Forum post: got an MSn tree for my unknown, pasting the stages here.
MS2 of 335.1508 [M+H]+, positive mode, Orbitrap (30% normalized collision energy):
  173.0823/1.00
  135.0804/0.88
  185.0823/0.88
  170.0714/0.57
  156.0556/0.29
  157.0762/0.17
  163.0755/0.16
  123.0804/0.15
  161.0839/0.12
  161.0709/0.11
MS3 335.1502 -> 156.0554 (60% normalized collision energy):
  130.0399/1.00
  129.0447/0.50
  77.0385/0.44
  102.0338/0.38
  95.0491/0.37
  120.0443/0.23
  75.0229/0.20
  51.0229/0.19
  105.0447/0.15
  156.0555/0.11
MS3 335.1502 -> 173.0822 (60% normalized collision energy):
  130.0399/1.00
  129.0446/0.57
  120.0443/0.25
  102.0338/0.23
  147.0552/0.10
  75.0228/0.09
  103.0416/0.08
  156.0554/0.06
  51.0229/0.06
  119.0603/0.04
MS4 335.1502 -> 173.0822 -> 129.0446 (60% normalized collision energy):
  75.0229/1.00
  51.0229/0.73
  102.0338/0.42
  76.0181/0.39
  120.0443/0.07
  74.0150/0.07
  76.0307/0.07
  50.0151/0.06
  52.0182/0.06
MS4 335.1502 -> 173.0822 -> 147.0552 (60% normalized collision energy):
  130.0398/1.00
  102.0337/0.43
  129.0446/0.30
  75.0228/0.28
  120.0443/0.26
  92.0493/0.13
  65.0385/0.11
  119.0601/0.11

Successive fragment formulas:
C19H19N4O2+ -(C10H13NO2)-> C9H6N3+
C19H19N4O2+ -(C10H10O2)-> C9H9N4+ -(CH4N2)-> C8H5N2+
{"formula": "C19H18N4O2", "name": "2-(3,5-dimethylphenoxy)-N'-(2-quinoxalinylmethylene)acetohydrazide", "smiles": "Cc1cc(C)cc(OCC(=O)NN=Cc2cnc3ccccc3n2)c1"}
